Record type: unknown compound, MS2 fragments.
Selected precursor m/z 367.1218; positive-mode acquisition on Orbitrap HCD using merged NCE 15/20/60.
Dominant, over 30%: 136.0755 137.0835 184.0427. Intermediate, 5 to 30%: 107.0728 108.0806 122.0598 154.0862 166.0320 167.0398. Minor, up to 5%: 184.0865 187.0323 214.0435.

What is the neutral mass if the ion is [M+H]+? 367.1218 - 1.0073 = 366.1145 Da.
Formula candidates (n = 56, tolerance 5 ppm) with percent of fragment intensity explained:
C11H22N6O4S2 +0.4 ppm, 96%
C19H18N4O2S -1.4 ppm, 100%
C10H20FN8O2PS -1.7 ppm, 100%
C12H15FN10OS +2.8 ppm, 96%
Fragment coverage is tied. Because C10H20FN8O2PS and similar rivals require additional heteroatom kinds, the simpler C19H18N4O2S is chosen (-1.4 ppm; RDBE 13).
Proposed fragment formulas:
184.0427 C8H10NO2S+, loss of C11H9N3
166.0320 C8H8NOS+, loss of C11H11N3O
137.0835 C8H11NO+, loss of C11H8N3OS
136.0755 C8H10NO+, loss of C11H9N3OS
122.0598 C7H8NO+, loss of C12H11N3OS
108.0806 C7H10N+, loss of C12H9N3O2S
107.0728 C7H9N+, loss of C12H10N3O2S
Substructure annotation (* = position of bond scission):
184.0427 *[S+]([O-])Cc1nccc(OC)c1C
166.0320 *[S+](*)Cc1nccc(OC)c1C
137.0835 *Cc1nccc(OC)c1C
136.0755 *Cc1nccc(OC)c1C
The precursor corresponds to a C19H18N4O2S species with structure COc1ccnc(C[S+]([O-])c2nc3ccc(-n4cccc4)cc3[nH]2)c1C.
Similar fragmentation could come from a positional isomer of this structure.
